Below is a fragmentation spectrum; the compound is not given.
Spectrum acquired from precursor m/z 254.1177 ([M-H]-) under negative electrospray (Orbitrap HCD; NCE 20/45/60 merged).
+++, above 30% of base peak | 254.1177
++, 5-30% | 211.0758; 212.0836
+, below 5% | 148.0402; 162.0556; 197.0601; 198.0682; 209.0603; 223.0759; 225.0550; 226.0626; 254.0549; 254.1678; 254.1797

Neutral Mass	255.1259
Fragments	212.0836 C14H12O2-; 211.0758 C14H11O2-; 209.0603 C14H9O2-
Formula	C16H17NO2
Rdbe	9
Class	Organoheterocyclic compounds / Benzazepines
Smiles	c1(C2CNCCc3cc(O)c(O)cc32)ccccc1
